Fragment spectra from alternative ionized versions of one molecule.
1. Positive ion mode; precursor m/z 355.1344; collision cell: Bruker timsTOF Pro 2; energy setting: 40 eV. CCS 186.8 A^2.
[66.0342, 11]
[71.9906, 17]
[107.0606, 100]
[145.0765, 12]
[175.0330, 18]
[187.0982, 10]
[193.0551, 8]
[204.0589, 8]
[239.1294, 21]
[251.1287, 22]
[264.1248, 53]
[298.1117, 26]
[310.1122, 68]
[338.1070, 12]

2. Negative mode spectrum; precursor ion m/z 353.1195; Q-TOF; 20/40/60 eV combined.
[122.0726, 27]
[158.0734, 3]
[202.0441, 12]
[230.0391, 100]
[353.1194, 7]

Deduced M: 354.1271 from 355.1344 as [M+H]+, 354.1268 from 353.1195 as [M-H]-.
formula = C17H18N6OS
fragments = from the [M-H]- precursor, 230.0391 C11H8N3OS-, 202.0441 C10H8N3S-, 158.0734 C9H8N3-
smiles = Cc1cccc(-c2nnc(Sc3cc(C)nc(C)n3)n2CC(N)=O)c1
name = 2-{3-[(2,6-dimethylpyrimidin-4-yl)sulfanyl]-5-(3-methylphenyl)-4H-1,2,4-triazol-4-yl}acetamide
